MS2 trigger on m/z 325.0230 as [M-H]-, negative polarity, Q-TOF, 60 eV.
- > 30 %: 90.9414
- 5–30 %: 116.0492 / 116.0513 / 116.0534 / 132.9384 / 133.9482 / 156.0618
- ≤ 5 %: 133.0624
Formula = C11H13ClF2N2O3S
Smiles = O=C(NCC1(O)CCC(F)(F)CC1)c1snc(O)c1Cl
